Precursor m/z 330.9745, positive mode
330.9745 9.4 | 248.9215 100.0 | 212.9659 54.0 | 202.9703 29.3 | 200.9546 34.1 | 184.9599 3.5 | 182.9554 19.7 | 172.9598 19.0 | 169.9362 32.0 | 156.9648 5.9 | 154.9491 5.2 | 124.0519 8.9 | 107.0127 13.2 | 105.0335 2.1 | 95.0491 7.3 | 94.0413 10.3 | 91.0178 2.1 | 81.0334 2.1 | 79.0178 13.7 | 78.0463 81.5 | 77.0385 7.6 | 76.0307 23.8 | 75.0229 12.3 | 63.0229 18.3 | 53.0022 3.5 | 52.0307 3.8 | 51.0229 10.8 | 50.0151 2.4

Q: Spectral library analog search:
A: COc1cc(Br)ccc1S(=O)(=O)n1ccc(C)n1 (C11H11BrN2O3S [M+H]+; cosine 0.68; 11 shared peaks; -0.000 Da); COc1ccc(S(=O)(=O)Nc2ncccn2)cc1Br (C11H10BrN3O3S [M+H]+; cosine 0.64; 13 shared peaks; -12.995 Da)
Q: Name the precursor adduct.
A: [M+H]+
Q: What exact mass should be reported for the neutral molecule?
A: 329.9674
Q: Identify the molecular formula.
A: C11H11BrN2O3S
Q: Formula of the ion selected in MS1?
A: C11H12BrN2O3S+
Q: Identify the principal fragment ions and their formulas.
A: 248.9215 C7H6BrO3S+, 172.9598 C6H6BrO+, 169.9362 C6H3BrO+, 156.9648 C6H6Br+, 78.0463 C6H6+, 77.0385 C6H5+, 76.0307 C6H4+, 75.0229 C6H3+
Q: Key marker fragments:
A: 77.0385 = phenyl
Q: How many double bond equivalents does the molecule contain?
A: 7
Q: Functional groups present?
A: methoxy, benzene ring, pyrazole, aryl bromide
Q: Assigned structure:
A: COc1cc(S(=O)(=O)n2ccc(C)n2)ccc1Br
Q: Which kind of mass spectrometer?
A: Orbitrap ID-X, MSn scans merged into one pseudo-MS2
Q: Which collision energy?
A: merged NCE 15/20/40/60
